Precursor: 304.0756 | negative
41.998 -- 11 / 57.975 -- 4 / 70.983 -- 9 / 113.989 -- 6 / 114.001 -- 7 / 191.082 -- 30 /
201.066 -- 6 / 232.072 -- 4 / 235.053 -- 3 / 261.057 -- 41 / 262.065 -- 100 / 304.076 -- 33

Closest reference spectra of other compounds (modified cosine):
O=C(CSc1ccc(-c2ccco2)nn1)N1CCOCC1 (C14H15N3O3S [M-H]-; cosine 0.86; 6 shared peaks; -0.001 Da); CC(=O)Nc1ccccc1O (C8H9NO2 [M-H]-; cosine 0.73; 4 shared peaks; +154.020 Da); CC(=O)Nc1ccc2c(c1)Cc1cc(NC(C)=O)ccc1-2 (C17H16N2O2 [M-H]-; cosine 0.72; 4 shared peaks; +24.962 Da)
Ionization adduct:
[M-H]-
neutral_monoisotopic_mass:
305.0834
What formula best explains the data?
C14H15N3O3S
Diagnostic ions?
41.998 = cyanate
Candidate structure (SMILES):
C(C)(=O)CSc1nc(=O)c(Cc2ccc(OC)cc2)n[nH]1
MS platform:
Orbitrap ID-X
Which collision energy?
NCE 30
